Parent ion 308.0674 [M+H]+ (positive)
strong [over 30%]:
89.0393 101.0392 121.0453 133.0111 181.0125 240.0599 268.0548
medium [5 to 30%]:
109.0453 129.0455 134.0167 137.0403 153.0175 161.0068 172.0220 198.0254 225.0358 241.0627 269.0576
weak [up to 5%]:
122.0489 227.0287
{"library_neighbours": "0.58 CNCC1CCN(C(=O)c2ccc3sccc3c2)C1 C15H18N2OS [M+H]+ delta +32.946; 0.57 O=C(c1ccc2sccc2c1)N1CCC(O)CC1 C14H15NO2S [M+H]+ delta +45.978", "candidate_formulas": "C19H8F3N (-2.5 ppm), C14H11F2N3OS (+3.4 ppm), C8H14ClN7O2S (-5.5 ppm), C13H10F5NO2 (-9.9 ppm); 62 CHNOPSFCl formulas within 10 ppm", "formula": "C14H11F2N3OS", "fragments": "268.0548 C14H10N3OS+, 227.0287 C12H7N2OS+, 161.0068 C9H5OS+, 109.0453 C7H6F+", "smiles": "Cn1cc(-c2nc(-c3ccccc3OC(F)F)cs2)cn1", "instrument": "Bruker timsTOF Pro 2", "collision_energy": "40 eV"}
